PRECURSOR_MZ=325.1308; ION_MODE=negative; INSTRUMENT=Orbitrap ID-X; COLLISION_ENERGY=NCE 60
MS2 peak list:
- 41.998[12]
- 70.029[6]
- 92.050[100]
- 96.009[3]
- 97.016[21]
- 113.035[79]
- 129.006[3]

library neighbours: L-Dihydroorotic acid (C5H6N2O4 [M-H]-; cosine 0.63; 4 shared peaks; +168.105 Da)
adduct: [M-H]-
neutral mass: 326.1379
formula: C17H18N4O3
diagnostic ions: 41.998 = cyanate
rdbe: 11
groups: amide, urea, benzene ring
smiles: c1(NC(=O)NNC(=O)CCC(=O)Nc2ccccc2)ccccc1
